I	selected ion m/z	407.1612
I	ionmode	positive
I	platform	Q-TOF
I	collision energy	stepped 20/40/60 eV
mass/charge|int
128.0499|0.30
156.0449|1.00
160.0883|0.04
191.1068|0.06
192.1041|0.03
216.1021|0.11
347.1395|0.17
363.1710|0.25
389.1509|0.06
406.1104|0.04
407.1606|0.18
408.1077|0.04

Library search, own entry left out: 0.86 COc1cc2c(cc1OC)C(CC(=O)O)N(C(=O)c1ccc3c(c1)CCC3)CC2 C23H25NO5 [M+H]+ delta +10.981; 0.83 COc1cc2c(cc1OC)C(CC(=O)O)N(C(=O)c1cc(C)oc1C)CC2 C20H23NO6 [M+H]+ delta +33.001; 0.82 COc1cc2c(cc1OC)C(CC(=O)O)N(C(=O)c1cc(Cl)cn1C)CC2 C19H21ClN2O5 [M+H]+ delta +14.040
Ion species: [M+H]+
Q: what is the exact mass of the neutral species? 406.1529
Molecular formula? C23H22N2O5
Fragmentation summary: 363.1710 C22H23N2O3+, 156.0449 C10H6NO+, 128.0499 C9H6N+
Propose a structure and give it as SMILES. COc1cc2c(cc1OC)C(CC(=O)O)N(C(=O)c1cccc3cccnc13)CC2
